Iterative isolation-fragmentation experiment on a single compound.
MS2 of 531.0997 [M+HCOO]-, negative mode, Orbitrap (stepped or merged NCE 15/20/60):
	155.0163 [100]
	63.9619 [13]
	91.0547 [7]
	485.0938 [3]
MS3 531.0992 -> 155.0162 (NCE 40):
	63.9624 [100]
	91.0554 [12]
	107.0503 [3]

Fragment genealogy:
C25H24ClN2O7S- -(C18H17ClN2O5)-> C7H7O2S-
Formula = C24H23ClN2O5S
Smiles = c1cc(CN(CC(=O)Nc2ccc3c(c2)OCCO3)S(=O)(=O)c2ccc(C)cc2)ccc1Cl
Name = 2-{(4-chlorobenzyl)[(4-methylphenyl)sulfonyl]amino}-N-(2,3-dihydro-1,4-benzodioxin-6-yl)acetamide
